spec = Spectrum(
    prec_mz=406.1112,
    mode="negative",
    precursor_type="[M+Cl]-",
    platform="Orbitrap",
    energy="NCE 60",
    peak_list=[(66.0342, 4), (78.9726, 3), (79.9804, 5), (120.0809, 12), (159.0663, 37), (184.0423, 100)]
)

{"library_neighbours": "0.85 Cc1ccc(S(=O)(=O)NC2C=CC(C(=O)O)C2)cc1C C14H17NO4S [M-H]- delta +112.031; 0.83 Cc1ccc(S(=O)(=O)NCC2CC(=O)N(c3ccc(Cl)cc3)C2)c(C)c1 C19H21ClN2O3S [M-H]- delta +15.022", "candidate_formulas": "C18H21N5O2S (+0.5 ppm), C10H25N7O4S2 (+2.3 ppm), C15H19F2N5O4 (+3.5 ppm); 37 CHNOPSFCl formulas within 5 ppm", "formula": "C18H21N5O2S", "groups": "sulfonamide, benzene ring", "name": "N-(2-((6-(1H-pyrrol-1-yl)pyridazin-3-yl)amino)ethyl)-2,5-dimethylbenzenesulfonamide", "smiles": "Cc1ccc(C)c(S(=O)(=O)NCCNc2ccc(-n3cccc3)nn2)c1"}
